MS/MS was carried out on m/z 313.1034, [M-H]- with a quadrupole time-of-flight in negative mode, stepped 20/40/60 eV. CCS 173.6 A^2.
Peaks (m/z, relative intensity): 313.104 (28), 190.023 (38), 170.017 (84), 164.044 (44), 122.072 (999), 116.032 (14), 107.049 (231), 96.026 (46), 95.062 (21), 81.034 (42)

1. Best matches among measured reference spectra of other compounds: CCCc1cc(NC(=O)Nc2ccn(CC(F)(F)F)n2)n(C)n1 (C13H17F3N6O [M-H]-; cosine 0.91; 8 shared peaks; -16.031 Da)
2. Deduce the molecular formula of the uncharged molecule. C12H13F3N6O
3. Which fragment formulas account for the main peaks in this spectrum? 190.023 C6H3F3N3O-, 170.017 C6H2F2N3O-, 164.044 C5H5F3N3-, 122.072 C6H8N3-
4. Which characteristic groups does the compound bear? urea; pyrazole; pyrimidine; trifluoromethyl
5. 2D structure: CCc1ncc(NC(=O)Nc2ccn(CC(F)(F)F)n2)cn1
